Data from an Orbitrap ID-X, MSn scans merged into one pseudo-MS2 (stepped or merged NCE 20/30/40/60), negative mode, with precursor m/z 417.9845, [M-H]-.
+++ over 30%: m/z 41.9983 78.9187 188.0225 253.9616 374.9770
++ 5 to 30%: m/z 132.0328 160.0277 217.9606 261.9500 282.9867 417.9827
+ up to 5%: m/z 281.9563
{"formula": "C17H11BrFN3O4", "fragments": "374.9770 C16H9BrFN2O3-; 282.9867 C14H8BrN2-; 261.9500 C11H5BrNO2-; 188.0225 C9H4N2O3-; 160.0277 C8H4N2O2-; 132.0328 C7H4N2O-; 78.9187 Br-; 41.9983 CNO-", "neutral_losses": "CHNO (isocyanic acid) to 374.9770", "class": "Halobenzenes", "smiles": "O=C1CC2(C(=O)N1)C(=O)N(Cc1ccc(Br)cc1F)C(=O)c1cccn12", "name": "Ranirestat"}
